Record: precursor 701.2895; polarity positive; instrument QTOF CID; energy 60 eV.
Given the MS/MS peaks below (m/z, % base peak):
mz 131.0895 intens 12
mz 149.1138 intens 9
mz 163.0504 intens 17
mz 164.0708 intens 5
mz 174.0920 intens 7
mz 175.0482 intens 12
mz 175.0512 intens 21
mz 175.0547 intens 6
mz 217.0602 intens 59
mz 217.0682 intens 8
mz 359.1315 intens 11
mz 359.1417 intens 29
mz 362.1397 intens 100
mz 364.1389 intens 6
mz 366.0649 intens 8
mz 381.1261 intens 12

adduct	[2M+Na]+
formula	C17H25NO4S
groups	amide, sulfone, benzene ring, morpholine
smiles	CCc1ccc(C(=O)N2CCOCC2(C)CC)cc1S(C)(=O)=O
